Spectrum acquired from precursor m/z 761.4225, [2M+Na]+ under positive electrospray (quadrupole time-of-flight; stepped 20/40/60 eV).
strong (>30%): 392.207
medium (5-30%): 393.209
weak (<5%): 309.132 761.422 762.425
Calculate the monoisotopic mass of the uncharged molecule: 369.2165
Formula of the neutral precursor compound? C20H27N5O2
Does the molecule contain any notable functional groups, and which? amide; methoxy; secondary amine; benzene ring; piperidine; pyrrolidine
Structure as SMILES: COc1ccccc1CC1CCCN1C(=O)c1cn(C2CCNCC2)nn1
